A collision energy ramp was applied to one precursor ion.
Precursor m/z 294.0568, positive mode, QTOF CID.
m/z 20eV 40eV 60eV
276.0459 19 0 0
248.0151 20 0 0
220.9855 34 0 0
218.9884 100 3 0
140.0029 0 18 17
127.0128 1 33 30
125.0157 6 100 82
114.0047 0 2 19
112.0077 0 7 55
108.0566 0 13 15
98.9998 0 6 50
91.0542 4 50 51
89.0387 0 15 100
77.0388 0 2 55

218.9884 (C8H8ClO3S+) is most intense at low collision energy but is overtaken by 89.0387 (C7H5+) at high collision energy.
{"adduct": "[M+H]+", "formula": "C11H16ClNO4S", "smiles": "COc1cc(C)c(Cl)cc1S(=O)(=O)NCCCO"}
